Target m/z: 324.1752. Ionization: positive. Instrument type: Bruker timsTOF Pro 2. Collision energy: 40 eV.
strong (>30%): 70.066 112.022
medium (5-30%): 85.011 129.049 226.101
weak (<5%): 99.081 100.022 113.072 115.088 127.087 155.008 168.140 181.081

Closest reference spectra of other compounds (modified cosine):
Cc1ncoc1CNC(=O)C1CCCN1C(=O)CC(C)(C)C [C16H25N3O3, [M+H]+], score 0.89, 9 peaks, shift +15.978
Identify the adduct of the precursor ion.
[M+H]+
Formula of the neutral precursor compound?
C16H25N3O2S
Label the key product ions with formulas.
226.101 C10H16N3OS+; 129.049 C5H9N2S+; 112.022 C5H6NS+; 99.081 C6H11O+; 70.066 C4H8N+
Diagnostic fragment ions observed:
70.066 = pyrrolinium (proline/pyrrolidine immonium)
Can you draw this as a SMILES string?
Cc1ncsc1CNC(=O)C1CCCN1C(=O)CC(C)(C)C
